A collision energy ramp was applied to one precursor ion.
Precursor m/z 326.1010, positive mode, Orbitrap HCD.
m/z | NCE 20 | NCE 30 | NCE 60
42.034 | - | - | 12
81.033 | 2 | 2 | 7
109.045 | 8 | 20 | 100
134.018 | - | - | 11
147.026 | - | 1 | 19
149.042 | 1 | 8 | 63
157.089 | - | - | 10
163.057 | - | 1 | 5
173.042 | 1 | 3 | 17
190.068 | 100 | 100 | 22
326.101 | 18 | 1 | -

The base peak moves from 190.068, C11H12NS+, at the lowest energy to 109.045, C7H6F+, at the highest.
- What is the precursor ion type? [M+H-H2O]+
- Major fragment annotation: 190.068 C11H12NS+; 173.042 C11H9S+; 149.042 C9H9S+; 147.026 C9H7S+; 134.018 C8H6S+; 109.045 C7H6F+; 42.034 C2H4N+
- What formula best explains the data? C19H18FNO2S
- What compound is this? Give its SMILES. CC(O)(CNC(=O)Cc1ccc(F)cc1)c1cc2ccccc2s1
- Substance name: N-[2-(1-benzothiophen-2-yl)-2-hydroxypropyl]-2-(4-fluorophenyl)acetamide
